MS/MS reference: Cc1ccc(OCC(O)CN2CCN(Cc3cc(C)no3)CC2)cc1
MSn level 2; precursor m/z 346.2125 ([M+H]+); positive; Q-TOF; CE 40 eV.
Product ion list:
[
99.092 | 100
96.045 | 84
98.084 | 58
97.076 | 30
194.130 | 27
70.065 | 26
263.175 | 23
151.088 | 21
113.108 | 19
125.108 | 16
111.092 | 15
155.118 | 13
]
CCS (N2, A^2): 184.6
